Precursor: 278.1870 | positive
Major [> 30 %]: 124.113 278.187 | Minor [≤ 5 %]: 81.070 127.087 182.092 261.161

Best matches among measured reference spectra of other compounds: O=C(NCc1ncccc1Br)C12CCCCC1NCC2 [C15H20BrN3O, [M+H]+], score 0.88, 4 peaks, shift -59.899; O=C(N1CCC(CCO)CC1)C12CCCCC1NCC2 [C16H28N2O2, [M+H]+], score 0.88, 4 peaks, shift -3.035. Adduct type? [M+H]+. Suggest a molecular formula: C15H23N3O2. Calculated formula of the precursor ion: C15H24N3O2+. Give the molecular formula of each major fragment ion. 124.113 C8H14N+. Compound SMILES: CCc1cc(CNC(=O)C2CC3CCCCC3N2)on1. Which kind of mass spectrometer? Bruker timsTOF Pro 2. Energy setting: 20 eV. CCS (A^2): 170.5.
